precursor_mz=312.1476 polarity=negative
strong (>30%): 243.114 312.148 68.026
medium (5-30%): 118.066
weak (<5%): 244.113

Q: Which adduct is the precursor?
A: [M-H]-
Q: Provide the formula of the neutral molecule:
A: C16H19N5O2
Q: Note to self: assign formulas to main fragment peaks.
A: 243.114 C14H15N2O2-, 118.066 C8H8N-, 68.026 C2H2N3-
Q: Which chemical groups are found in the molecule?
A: amide; lactam; benzene ring
Q: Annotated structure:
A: c1(Cn2cncn2)ccc(CNC(=O)C2CCC(=O)NC2)cc1
Q: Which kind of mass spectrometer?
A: Bruker timsTOF Pro 2
Q: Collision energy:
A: stepped 20/40/60 eV
Q: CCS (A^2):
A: 184.0
